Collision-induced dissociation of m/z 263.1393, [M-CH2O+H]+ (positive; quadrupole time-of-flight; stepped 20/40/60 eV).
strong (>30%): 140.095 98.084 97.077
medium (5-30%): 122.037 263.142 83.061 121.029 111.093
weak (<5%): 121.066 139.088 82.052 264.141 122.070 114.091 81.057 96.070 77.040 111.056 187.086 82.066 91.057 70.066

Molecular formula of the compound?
C15H20N2O4
Structure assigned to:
5-{2-[cyclobutyl(methyl)amino]acetyl}-4H,5H,6H,7H-furo[3,2-c]pyridine-4-carboxylic acid
Structure, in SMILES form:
CN(CC(=O)N1CCc2occc2C1C(=O)O)C1CCC1
